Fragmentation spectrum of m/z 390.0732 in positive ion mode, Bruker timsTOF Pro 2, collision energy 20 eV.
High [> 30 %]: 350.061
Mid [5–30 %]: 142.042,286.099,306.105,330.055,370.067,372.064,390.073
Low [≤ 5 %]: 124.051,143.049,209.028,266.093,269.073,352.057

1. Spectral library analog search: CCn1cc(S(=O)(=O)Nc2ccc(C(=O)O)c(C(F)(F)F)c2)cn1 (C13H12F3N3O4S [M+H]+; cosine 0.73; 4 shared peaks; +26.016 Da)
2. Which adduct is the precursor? [M+H]+
3. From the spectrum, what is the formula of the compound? C15H14F3N3O4S
4. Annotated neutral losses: H2O (water) to 372.064, FH (hydrogen fluoride) to 370.067
5. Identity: 7-{[1-methyl-3-(trifluoromethyl)-1H-pyrazol-4-yl]sulfamoyl}-2,3-dihydro-1H-indene-5-carboxylic acid
6. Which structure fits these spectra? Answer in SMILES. O=S(=O)(Nc1cn(C)nc1C(F)(F)F)c1cc(C(=O)O)cc2c1CCC2
